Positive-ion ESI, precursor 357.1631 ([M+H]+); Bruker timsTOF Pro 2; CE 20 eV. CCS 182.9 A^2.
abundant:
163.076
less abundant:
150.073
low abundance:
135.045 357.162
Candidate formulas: C12H26ClFN6OS (-0.9 ppm), C17H22F2N2O4 (+3.0 ppm), C23H20N2O2 (+9.4 ppm); 69 CHNOPSFCl formulas within 10 ppm. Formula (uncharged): C17H22F2N2O4. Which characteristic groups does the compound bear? amide, tertiary amine, benzene ring, morpholine. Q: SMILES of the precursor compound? O=C(NCc1ccc2c(c1)OCCCO2)C1COCCN1CC(F)F.
